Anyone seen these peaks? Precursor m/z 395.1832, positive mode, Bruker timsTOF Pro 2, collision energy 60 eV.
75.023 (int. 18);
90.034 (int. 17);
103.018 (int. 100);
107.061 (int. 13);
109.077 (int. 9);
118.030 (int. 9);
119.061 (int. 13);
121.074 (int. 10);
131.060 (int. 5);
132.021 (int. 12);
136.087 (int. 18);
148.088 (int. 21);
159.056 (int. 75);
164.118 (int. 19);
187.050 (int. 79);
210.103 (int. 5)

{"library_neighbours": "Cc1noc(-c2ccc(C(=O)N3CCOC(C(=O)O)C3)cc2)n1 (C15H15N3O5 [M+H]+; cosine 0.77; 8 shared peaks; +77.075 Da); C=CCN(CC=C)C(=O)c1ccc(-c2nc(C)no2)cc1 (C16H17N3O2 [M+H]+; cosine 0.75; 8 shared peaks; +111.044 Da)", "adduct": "[M+H]+", "neutral_mass": "394.1753", "formula": "C20H22N6O3", "smiles": "Cc1noc(-c2ccc(C(=O)N3CCc4c(cnn4C)C3C(=O)N(C)C)cc2)n1"}
